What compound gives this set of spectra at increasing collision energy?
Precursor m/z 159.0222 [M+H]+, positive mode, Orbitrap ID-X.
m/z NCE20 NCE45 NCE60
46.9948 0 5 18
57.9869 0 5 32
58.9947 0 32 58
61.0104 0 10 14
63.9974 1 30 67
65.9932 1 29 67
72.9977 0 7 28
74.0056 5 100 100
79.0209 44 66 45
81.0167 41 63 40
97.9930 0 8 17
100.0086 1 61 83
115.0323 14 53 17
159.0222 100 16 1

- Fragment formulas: 115.0323 C4H7N2S+; 100.0086 C3H4N2S+; 97.9930 C3H2N2S+
- Elemental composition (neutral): C5H6N2O2S
- Can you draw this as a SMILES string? CNc1ncc(C(=O)O)s1
